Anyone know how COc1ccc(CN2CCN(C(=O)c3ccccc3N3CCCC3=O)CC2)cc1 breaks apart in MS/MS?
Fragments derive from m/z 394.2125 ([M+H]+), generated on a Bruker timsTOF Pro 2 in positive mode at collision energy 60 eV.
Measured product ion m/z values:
77.039/10 C6H5+, 78.046/5 C6H6+, 91.054/8 C7H7+, 106.042/3, 117.058/4 C8H7N+, 121.065/100 C8H9O+, 130.066/2 C9H8N+, 132.081/20 C9H10N+, 142.066/2 C10H8N+, 160.076/34 C10H10NO+, 188.071/20 C11H10NO2+
